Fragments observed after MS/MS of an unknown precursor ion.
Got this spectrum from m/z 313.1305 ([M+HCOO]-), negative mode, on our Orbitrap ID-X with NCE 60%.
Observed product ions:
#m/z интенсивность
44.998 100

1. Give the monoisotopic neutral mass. 268.1324
2. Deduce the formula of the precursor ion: C16H17N4O3-
3. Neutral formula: C15H16N4O
4. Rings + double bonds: 10
5. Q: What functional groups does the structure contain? amide, nitrile, benzene ring, pyrazole
6. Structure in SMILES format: CC(=O)NC(C)c1cnn(-c2ccc(C#N)cc2)c1C
